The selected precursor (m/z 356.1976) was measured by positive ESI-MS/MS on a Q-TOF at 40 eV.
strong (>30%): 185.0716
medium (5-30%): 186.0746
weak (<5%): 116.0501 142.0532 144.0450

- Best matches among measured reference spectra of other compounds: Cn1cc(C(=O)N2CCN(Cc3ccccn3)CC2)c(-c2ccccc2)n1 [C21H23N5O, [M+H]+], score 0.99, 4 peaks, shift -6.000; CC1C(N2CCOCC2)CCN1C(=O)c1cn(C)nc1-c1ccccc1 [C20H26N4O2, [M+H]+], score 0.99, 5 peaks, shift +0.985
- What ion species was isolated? [M+H]+
- Mass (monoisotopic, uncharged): 355.1896
- Possible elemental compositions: C20H25N3O3 (+2.1 ppm), C18H22FN7 (-4.9 ppm), C15H34ClN3S2 (+5.8 ppm); 42 CHNOPSFCl formulas within 10 ppm
- Provide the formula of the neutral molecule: C20H25N3O3
- Top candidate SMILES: Cn1cc(C(=O)N2CCOCC3(CCOCC3)C2)c(-c2ccccc2)n1
